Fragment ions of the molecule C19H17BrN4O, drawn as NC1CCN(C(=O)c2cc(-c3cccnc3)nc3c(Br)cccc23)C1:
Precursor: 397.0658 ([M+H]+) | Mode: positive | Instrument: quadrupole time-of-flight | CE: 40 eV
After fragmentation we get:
+++, >30% | 282.9867,310.9827
++, 5-30% | 204.0690,397.0673
